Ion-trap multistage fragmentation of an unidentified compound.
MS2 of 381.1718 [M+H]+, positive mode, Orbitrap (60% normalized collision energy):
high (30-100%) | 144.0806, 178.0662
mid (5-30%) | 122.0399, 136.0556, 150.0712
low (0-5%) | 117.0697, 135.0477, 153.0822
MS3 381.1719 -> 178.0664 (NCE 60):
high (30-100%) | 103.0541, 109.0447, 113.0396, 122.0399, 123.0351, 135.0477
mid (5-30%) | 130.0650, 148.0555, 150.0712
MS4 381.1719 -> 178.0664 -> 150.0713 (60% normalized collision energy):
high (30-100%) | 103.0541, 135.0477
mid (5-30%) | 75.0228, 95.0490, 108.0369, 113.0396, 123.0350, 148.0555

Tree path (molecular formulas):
C21H22FN4O2+ -(C11H13N3O)-> C10H9FNO+ -(CO)-> C9H9FN+
Question: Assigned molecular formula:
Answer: C21H21FN4O2
Question: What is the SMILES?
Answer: c1[nH]c2ccccc2c1CCNC(=O)NC1CC(=O)N(c2ccc(F)cc2)C1
